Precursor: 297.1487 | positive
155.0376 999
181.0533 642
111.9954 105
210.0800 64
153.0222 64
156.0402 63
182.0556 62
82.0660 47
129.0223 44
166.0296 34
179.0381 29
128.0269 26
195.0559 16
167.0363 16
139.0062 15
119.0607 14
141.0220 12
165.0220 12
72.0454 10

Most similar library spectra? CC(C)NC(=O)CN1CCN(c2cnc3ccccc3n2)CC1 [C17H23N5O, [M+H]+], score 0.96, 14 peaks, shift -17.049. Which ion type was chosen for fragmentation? [M+H]+. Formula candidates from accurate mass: C19H20O3 (+0.6 ppm), C12H26ClN2O2P (-2.1 ppm), C14H21ClN4O (+3.5 ppm), C13H22F2O5 (-7.1 ppm); 29 CHNOPSFCl formulas within 10 ppm. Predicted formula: C14H21ClN4O. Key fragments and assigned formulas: 181.0533 C9H10ClN2+, 155.0376 C7H8ClN2+, 111.9954 C5H3ClN+. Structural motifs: amide; tertiary amine; pyridine; piperazine; aryl chloride. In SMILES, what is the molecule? c1cnc(N2CCN(CC(=O)NCCC)CC2)cc1Cl. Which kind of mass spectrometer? Bruker timsTOF Pro 2. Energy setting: 40 eV.
